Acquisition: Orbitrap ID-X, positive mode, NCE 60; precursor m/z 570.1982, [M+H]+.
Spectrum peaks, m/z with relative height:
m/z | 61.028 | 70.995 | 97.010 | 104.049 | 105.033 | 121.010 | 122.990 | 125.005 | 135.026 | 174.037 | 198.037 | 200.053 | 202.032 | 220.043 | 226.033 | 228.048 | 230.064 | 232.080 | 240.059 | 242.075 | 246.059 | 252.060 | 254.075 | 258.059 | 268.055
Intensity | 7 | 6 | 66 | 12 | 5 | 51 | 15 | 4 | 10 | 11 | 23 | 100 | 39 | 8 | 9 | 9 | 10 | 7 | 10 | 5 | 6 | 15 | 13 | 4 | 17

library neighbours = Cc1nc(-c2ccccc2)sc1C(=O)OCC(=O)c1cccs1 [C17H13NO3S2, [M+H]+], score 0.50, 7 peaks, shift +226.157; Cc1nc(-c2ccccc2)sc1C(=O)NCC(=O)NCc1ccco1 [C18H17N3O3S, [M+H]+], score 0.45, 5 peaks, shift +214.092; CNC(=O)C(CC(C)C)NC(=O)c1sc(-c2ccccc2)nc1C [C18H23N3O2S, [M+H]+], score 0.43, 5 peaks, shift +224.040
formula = C31H31N5O2S2
smiles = COCCCc1sc(-c2ccccc2)nc1C(=O)Nc1ccccc1-c1nc2cc(CN3CCCC3)cnc2s1
